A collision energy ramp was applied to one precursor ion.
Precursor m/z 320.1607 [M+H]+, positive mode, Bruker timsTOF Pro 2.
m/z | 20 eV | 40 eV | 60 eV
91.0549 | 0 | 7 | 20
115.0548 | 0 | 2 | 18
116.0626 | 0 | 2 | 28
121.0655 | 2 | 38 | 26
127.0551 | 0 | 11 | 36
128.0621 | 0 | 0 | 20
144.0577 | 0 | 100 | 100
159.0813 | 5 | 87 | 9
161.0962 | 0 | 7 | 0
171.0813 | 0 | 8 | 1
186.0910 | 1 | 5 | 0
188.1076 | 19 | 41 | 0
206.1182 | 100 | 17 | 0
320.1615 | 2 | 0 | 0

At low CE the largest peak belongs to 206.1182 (C12H16NO2+); by high CE, 144.0577 (C8H6N3+) is largest.
- What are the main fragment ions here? 206.1182 C12H16NO2+, 188.1076 C12H14NO+, 159.0813 C11H11O+, 144.0577 C8H6N3+, 128.0621 C10H8+, 127.0551 C10H7+, 121.0655 C8H9O+, 116.0626 C9H8+
- what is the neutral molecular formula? C16H21N3O4
- What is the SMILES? COCc1noc(CN2CC(O)CC2c2cccc(OC)c2)n1
